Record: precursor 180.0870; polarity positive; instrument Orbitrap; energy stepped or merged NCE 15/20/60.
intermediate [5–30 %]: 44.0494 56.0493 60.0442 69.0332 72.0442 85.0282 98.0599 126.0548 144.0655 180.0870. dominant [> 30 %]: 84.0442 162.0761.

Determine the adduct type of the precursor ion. [M+H]+. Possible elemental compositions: C6H13NO5 (+2.0 ppm), C7H17NS2 (-2.9 ppm). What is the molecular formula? C6H13NO5. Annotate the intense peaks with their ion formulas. 162.0761 C6H12NO4+, 84.0442 C4H6NO+, 72.0442 C3H6NO+, 60.0442 C2H6NO+, 44.0494 C2H6N+. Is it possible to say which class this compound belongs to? Carbohydrates and carbohydrate conjugates. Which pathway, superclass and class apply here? Carbohydrates; Aminosugars and aminoglycosides; Aminosugars. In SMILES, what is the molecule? NC(C=O)C(O)C(O)C(O)CO. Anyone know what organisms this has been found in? Escherichia coli.
